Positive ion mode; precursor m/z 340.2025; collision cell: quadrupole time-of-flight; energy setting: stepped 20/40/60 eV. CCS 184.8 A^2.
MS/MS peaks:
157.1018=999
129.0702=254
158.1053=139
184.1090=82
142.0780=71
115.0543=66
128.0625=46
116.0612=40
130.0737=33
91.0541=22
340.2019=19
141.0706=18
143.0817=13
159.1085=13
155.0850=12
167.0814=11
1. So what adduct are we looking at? [M+H]+
2. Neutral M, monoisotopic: 339.1947
3. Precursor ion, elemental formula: C20H26N3O2+
4. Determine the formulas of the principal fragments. 184.1090 C8H14N3O2+; 157.1018 C12H13+; 142.0780 C11H10+; 129.0702 C10H9+; 128.0625 C10H8+; 116.0612 C9H8+; 115.0543 C9H7+
5. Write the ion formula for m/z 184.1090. C8H14N3O2+
6. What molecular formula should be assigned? C20H25N3O2
7. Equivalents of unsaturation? 10
8. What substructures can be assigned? imide, secondary amine, urea, benzene ring
9. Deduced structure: O=C1NC(=O)C2(CCC(NC3CC4CCCc5cccc3c54)CC2)N1
10. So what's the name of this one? 8-[(1,2,2a,3,4,5-hexahydroacenaphthylen-1-yl)amino]-1,3-diazaspiro[4.5]decane-2,4-dione
